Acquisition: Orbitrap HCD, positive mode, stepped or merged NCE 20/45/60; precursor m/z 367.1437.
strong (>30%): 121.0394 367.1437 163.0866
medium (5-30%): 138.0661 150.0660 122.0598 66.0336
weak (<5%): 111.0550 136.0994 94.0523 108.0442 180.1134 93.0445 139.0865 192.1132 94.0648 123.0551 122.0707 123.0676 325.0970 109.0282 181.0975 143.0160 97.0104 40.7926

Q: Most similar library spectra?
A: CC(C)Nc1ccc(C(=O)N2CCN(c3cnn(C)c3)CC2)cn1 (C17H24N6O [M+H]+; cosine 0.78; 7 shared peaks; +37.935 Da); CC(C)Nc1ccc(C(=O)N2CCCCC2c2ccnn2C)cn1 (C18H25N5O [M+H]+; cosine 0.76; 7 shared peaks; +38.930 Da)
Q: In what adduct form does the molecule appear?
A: [M+H]+
Q: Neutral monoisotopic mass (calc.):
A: 366.1362
Q: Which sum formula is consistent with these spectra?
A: C16H22N4O4S
Q: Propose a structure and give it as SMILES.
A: CC(C)Nc1ccc(C(=O)N2CC3(C2)C(C(N)=O)CCS3(=O)=O)cn1
